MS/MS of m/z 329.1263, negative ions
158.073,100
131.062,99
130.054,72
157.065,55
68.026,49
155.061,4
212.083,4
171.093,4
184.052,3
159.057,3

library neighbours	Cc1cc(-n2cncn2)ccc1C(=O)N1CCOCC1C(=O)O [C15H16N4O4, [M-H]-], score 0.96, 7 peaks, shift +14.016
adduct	[M-H]-
neutral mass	330.1328
candidate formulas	C13H19FN4O5 (-1.1 ppm), C15H26Cl2F2O (+2.1 ppm), C16H18N4O4 (+2.3 ppm), C13H24F2O5S (+7.0 ppm), C11H24F2N4OS2 (-7.2 ppm); 56 CHNOPSFCl formulas within 10 ppm
formula	C16H18N4O4
smiles	Cc1cc(-n2cncn2)ccc1C(=O)N1CCOC(CC(=O)O)C1
instrument	Bruker timsTOF Pro 2
collision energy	60 eV
ccs	176.2
